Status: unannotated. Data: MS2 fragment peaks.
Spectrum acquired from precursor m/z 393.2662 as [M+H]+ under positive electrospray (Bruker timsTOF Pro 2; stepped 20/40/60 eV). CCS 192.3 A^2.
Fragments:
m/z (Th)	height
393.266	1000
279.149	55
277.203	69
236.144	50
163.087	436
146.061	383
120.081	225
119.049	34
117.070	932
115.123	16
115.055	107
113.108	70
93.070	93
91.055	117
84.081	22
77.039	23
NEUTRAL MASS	392.2576
FRAGMENTS	163.087 C9H11N2O+, 146.061 C9H8NO+, 120.081 C8H10N+, 117.070 C9H9+, 115.055 C9H7+, 113.108 C6H13N2+, 93.070 C7H9+, 91.055 C7H7+
FORMULA	C24H32N4O
GROUPS	tertiary amine, urea, benzene ring, piperazine
SMILES	C1CC(NC(=O)NCc2ccc(CN3CCN(CC)CC3)cc2)c2ccccc21
NAME	3-(2,3-dihydro-1H-inden-1-yl)-1-({4-[(4-ethylpiperazin-1-yl)methyl]phenyl}methyl)urea
